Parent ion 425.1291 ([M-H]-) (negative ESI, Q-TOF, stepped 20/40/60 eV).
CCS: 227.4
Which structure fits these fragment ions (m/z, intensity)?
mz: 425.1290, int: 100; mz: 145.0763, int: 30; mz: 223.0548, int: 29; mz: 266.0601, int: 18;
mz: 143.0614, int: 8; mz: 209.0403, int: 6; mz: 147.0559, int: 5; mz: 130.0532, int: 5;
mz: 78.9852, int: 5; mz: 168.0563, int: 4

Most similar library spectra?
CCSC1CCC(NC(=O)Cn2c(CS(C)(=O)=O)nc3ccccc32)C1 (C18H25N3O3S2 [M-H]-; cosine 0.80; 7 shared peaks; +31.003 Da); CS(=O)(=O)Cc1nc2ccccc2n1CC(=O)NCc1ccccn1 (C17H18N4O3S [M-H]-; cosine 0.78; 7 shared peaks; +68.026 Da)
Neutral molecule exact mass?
426.1362
Possible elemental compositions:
C21H22N4O4S (+0.5 ppm), C20H24ClFN2O5 (+1.4 ppm), C15H28FN4O3PS2 (+9.2 ppm); 225 CHNOPSFCl formulas within 10 ppm
Deduce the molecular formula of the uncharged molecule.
C21H22N4O4S
Note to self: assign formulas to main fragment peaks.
266.0601 C11H12N3O3S-, 223.0548 C10H11N2O2S-, 145.0763 C9H9N2-, 143.0614 C9H7N2-, 78.9852 CH3O2S-
Any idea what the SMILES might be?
CS(=O)(=O)Cc1nc2ccccc2n1CC(=O)NC1CC(=O)N(c2ccccc2)C1
